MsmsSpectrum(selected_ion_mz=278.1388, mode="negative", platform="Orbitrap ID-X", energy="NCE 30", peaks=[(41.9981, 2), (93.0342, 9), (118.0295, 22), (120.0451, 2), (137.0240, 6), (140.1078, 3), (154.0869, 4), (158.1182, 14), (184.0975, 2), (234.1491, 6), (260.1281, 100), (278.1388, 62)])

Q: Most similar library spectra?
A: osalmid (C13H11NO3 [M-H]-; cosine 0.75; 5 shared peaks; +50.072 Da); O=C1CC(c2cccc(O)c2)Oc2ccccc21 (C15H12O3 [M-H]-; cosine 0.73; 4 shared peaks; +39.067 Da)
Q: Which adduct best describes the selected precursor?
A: [M-H]-
Q: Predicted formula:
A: C15H21NO4
Q: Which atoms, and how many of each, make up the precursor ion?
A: C15H20NO4-
Q: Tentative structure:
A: O=C(O)CCCCCCCNC(=O)c1ccccc1O
Q: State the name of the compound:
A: Salcaprozic acid
